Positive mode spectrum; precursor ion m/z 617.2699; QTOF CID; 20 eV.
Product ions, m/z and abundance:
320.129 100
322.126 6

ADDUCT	[2M+Na]+
FORMULA	C15H23NO3S
FRAGMENTS	320.129 C15H23NNaO3S+
